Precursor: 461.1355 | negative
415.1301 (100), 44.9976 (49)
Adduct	[M+HCOO]-
Neutral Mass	416.1372
Candidate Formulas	C24H20N2O5 (+0.2 ppm), C10H23F3N4O10 (+1.6 ppm), C17H26ClN4O4P (-1.7 ppm), C19H23F3N2O3S (-2.0 ppm), C14H26F6N2OS2 (-4.3 ppm); 102 CHNOPSFCl formulas within 5 ppm
Formula	C24H20N2O5
Precursor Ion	C25H21N2O7-
Name	N-(1,3-BENZODIOXOL-5-YLMETHYL)-10-ETHYL-11-OXO-10,11-DIHYDRODIBENZO[B,F][1,4]OXAZEPINE-8-CARBOXAMIDE
Smiles	CCN1C(=O)c2ccccc2Oc2ccc(C(=O)NCc3ccc4c(c3)OCO4)cc21
Instrument	Orbitrap ID-X
Collision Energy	NCE 15%
